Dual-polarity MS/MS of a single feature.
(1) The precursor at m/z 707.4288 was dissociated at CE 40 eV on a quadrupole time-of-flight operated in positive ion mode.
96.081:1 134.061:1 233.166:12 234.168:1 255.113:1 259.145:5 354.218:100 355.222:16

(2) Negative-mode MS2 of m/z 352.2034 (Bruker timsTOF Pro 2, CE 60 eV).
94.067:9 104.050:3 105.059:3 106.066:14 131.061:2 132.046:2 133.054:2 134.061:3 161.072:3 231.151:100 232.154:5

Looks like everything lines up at 353.2108 from 707.4288 as [2M+H]+; 353.2107 from 352.2034 as [M-H]- neutral.
Formula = C21H27N3O2
Fragments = from the [M-H]- precursor, 231.151 C14H19N2O-, 134.061 C8H8NO-, 106.066 C7H8N-, 104.050 C7H6N-, 94.067 C6H8N-
Smiles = Cc1cc(C)c(C(=O)Nc2ccc(C(=O)N3CCCC(C)C3)cc2C)[nH]1
